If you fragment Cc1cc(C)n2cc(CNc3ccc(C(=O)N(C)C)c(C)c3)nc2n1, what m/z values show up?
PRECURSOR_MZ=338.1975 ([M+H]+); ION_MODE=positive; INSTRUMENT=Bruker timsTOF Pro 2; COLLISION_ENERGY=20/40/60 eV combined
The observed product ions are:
107.0607 <0.12>
120.0560 <0.02>
134.0713 <0.25>
160.0876 <1.00>
170.0604 <0.03>
265.1448 <0.05>
293.1405 <0.49>
338.1980 <0.12>
Collision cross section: 185.2
